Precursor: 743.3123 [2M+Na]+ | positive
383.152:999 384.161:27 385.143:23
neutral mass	360.1620
formula	C18H24N4O2S
rdbe	9
instrument	Bruker timsTOF Pro 2
collision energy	40 eV
ccs	290.0
